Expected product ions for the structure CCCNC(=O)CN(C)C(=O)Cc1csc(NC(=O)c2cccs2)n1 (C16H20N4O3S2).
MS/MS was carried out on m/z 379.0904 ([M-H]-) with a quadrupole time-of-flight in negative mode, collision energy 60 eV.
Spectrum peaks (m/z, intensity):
strong (>30%): 82.9963 150.9972
medium (5-30%): 137.9893
weak (<5%): 96.9756 107.9909 164.9755 248.9811
Ion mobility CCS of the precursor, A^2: 184.8
